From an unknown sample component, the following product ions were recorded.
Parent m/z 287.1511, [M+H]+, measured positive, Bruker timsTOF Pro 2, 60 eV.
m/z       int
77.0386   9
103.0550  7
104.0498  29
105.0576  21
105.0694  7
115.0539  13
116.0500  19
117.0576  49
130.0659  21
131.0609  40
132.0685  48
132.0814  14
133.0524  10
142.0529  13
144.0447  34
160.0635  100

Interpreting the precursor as [M+H]+ gives M = 287.1511 - 1.0073, i.e. 286.1438 Da.
A 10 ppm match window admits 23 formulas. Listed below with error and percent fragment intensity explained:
C15H18N4O2 +3.0 ppm, 100%
C10H19ClN8 +6.0 ppm, 76%
C8H15FN10O +8.4 ppm, 100%
C10H16F2N8 -9.7 ppm, 69%
Result: C15H18N4O2 (+3.0 ppm, RDBE 9). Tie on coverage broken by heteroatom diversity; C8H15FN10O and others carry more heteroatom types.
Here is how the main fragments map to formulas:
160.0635 C9H8N2O+, loss of C6H11N2O
144.0447 C9H6NO+, loss of C6H13N3O
132.0685 C8H8N2+, loss of C7H11N2O2
131.0609 C8H7N2+, loss of C7H12N2O2
130.0659 C9H8N+, loss of C6H11N3O2
117.0576 C8H7N+, loss of C7H12N3O2
116.0500 C8H6N+, loss of C7H13N3O2
105.0576 C7H7N+, loss of C8H12N3O2
104.0498 C7H6N+, loss of C8H13N3O2
Annotated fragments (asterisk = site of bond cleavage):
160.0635 *Nc1cccc2c1CCNC2=O
144.0447 *c1cccc2c1CCNC2=O
The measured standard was 5-({[3-(propan-2-yl)-1,2,4-oxadiazol-5-yl]methyl}amino)-1,2,3,4-tetrahydroisoquinolin-1-one (C15H18N4O2), SMILES CC(C)c1noc(CNc2cccc3c2CCNC3=O)n1.
